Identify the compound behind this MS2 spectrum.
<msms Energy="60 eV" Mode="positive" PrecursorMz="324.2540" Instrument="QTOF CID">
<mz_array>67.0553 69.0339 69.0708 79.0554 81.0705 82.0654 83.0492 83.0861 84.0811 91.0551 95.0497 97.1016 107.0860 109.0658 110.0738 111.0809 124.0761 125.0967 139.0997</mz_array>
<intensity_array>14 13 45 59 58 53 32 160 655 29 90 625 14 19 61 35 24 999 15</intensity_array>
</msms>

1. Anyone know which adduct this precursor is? [M+H]+
2. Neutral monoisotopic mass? 323.2460
3. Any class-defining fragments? 84.0811 = tetrahydropyridinium (piperidine type)
4. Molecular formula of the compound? C19H33NO3
5. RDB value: 4
6. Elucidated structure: O1CCCCC1COC1CCN(C(=O)C2C(C)(C)C2(C)C)CC1
